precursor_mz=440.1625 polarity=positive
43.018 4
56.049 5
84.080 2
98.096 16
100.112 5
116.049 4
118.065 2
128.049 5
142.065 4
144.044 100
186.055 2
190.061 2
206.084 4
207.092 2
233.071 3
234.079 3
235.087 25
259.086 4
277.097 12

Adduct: [M+H]+
Formula: C23H25N3O4S
Groups: amide; sulfonamide; benzene ring; piperidine
Smiles: Cc1onc(-c2ccccc2)c1C(=O)Nc1ccc(S(=O)(=O)N2CCC(C)CC2)cc1
Instrument: Orbitrap ID-X
Collision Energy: 60% (normalized)
